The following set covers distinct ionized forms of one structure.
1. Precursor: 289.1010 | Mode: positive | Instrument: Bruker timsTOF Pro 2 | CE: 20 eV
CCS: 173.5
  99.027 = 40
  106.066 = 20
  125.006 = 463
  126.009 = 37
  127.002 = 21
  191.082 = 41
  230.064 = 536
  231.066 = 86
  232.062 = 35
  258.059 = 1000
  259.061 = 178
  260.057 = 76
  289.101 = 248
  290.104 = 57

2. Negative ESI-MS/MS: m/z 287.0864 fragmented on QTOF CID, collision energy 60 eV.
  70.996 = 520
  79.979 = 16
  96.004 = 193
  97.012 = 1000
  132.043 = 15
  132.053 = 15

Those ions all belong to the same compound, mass 288.0937 from 289.1010 as [M+H]+, 288.0937 from 287.0864 as [M-H]-.
formula: C15H16N2O2S
fragments: from the [M-H]- precursor, 97.012 C5H5S-, 96.004 C5H4S-
smiles: CNC(=O)Cc1ccc(NC(=O)c2sccc2C)cc1
